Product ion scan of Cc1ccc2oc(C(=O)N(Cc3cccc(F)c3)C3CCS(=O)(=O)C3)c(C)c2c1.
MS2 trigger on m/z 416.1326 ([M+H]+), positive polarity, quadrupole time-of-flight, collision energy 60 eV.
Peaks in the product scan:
173.060   1.00 | 109.045   0.59 | 117.071   0.29 | 115.055   0.27 | 91.055   0.11 |
145.065   0.07 | 83.029   0.05
